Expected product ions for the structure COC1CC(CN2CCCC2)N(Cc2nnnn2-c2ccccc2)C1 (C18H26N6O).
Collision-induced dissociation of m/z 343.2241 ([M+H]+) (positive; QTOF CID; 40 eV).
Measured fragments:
ProductMz | RelativeIntensity | Annotation
81.0578 | 2 | C5H7N+
82.0658 | 14 | C5H8N+
84.0814 | 25 | C5H10N+
85.0655 | 2 | C5H9O+
94.0656 | 6 | C6H8N+
96.0812 | 20 | C6H10N+
98.0968 | 16 | C6H12N+
114.0917 | 21 | C6H12NO+
126.0915 | 5 | C7H12NO+
128.1074 | 100 | C7H14NO+
131.0607 | 13 | 
